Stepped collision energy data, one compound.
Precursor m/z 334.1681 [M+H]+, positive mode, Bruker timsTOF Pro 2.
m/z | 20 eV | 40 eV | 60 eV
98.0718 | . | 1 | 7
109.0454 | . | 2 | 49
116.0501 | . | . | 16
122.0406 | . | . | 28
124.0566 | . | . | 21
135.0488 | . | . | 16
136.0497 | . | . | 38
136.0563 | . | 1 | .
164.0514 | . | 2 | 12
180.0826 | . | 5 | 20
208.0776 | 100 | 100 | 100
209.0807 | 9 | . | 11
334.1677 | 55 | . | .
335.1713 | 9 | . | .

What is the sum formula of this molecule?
C16H20FN5O2
Propose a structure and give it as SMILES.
Cc1nnc(CNC(=O)c2ccc(N3CCOCC3)c(F)c2)n1C
Identity:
N-[(4,5-dimethyl-4H-1,2,4-triazol-3-yl)methyl]-3-fluoro-4-(morpholin-4-yl)benzamide
